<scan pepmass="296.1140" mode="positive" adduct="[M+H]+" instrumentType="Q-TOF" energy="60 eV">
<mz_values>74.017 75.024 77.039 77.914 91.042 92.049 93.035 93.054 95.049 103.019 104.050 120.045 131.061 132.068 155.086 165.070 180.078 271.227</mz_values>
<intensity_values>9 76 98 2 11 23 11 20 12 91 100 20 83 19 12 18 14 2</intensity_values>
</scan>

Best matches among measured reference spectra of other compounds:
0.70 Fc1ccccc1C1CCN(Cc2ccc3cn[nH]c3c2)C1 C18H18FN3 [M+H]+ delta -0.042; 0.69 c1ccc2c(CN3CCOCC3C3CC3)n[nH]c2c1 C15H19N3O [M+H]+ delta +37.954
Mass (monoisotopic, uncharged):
295.1069
Assigned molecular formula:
C15H13N5O2
SMILES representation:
NC(=O)c1ccc(OCc2nnnn2-c2ccccc2)cc1
Compound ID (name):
4-[(1-phenyl-1H-1,2,3,4-tetrazol-5-yl)methoxy]benzamide
